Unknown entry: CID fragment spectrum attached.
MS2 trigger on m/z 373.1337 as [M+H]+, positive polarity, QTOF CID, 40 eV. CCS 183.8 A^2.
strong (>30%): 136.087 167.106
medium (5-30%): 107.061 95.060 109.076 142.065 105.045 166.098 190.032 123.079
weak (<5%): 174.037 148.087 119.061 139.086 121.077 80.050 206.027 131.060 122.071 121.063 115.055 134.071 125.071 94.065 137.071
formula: C18H20N4O3S
smiles: Cc1cnc2c(S(=O)(=O)N3CCOC(c4cnn(C)c4)C3)cccc2c1
name: 3-methyl-8-{[2-(1-methyl-1H-pyrazol-4-yl)morpholin-4-yl]sulfonyl}quinoline
